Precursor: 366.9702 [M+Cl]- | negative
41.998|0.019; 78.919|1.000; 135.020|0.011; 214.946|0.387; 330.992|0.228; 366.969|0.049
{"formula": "C11H13BrN2O5", "fragments": "330.992 C11H12BrN2O5-; 214.946 C6H4BrN2O2-; 78.919 Br-", "class": "Pyrimidine 2-deoxyribonucleosides", "smiles": "BrC=Cc1cn(C2CC(O)C(CO)O2)c(=O)[nH]c1=O", "name": "Brivudine", "instrument": "Orbitrap ID-X, MSn scans merged into one pseudo-MS2", "collision_energy": "NCE 15/20/40/60 merged"}
